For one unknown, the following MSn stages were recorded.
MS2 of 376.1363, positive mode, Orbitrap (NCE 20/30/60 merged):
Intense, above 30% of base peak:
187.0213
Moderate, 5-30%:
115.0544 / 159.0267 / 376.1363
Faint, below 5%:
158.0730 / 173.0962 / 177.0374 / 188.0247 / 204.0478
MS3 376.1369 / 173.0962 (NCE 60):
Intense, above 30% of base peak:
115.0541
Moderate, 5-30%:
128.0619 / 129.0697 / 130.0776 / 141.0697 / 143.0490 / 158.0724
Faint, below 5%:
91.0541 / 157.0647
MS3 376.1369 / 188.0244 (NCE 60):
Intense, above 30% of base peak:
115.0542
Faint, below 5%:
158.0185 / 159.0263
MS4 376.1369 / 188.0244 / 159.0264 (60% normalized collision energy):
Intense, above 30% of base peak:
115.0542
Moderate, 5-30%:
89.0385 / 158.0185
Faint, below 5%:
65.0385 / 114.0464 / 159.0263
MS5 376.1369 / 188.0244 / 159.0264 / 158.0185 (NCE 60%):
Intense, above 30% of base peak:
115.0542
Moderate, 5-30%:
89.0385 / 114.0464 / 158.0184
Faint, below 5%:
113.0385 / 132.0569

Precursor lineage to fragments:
C23H22NO2S+, minus C11H9NOS gives C12H13O+
1. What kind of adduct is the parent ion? [M+H-H2O]+
2. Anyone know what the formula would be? C23H23NO3S
3. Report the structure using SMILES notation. COc1ccc2c(c1)CCCC2(O)CNC(=O)c1ccc(-c2ccsc2)cc1
